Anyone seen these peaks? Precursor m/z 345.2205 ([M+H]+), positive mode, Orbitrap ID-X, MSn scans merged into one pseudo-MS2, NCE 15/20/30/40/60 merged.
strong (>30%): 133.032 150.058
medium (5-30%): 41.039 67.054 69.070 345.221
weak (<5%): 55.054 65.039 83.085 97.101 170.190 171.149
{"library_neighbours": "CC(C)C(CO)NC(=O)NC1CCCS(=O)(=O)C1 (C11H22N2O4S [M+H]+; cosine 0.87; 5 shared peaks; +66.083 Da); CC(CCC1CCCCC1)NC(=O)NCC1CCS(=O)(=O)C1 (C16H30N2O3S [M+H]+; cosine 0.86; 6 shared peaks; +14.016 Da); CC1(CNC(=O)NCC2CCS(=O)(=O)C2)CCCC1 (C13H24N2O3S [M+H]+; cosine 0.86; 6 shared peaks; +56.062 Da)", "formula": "C17H32N2O3S", "fragments": "150.058 C5H12NO2S+, 133.032 C5H9O2S+, 69.070 C5H9+, 67.054 C5H7+, 55.054 C4H7+, 41.039 C3H5+", "groups": "sulfone, urea", "smiles": "CCCCC1CCC(CNC(=O)NCC2CCS(=O)(=O)C2)CC1"}
